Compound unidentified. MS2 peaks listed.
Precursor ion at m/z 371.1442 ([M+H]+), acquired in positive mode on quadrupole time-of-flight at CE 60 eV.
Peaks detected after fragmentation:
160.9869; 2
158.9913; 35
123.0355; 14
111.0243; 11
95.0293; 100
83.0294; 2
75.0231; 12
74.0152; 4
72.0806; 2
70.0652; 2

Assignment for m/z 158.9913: C6H4FO2S+
The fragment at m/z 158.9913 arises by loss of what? C11H20N2O2
From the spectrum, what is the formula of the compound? C17H23FN2O4S
Translate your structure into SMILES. CC(NS(=O)(=O)c1ccccc1F)C(=O)N(CC1CCOC1)C1CC1
